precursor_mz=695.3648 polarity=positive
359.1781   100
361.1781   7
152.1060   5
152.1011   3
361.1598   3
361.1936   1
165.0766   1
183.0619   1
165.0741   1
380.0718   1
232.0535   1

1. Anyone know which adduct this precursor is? [2M+Na]+
2. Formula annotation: C18H28N2O2S
3. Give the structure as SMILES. CCOC1CCN(C(=O)NC(C)c2ccc(SCC)cc2)CC1
4. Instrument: Bruker timsTOF Pro 2
5. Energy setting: 60 eV
6. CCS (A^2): 270.5
